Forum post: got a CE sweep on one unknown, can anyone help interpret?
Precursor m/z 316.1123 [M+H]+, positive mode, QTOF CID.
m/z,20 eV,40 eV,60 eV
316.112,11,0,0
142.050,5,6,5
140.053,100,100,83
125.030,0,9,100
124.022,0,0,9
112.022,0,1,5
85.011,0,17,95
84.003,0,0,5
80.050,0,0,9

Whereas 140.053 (C7H10NS+) is the most intense fragment under gentle conditions, 125.030 (C6H7NS+) prevails under harsh ones.
Major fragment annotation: 140.053 C7H10NS+, 125.030 C6H7NS+. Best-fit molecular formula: C16H17N3O2S. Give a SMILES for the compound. CCc1nc(C(C)NC(=O)COc2ccccc2C#N)cs1. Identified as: 2-(2-cyanophenoxy)-N-[1-(2-ethyl-1,3-thiazol-4-yl)ethyl]acetamide.
